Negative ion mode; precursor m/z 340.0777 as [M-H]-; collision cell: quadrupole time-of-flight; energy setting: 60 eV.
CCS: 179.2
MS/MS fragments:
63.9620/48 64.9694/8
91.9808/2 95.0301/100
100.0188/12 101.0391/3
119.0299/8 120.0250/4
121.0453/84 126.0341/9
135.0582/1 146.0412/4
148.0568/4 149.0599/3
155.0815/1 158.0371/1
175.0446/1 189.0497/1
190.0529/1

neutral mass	341.0846
precursor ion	C14H15FN3O4S-
fragments	148.0568 C9H7FN-, 146.0412 C9H5FN-, 95.0301 C6H4F-, 64.9694 HO2S-, 63.9620 O2S-
formula	C14H16FN3O4S
smiles	CN(C)C(=O)CNS(=O)(=O)Cc1cc(-c2ccc(F)cc2)no1
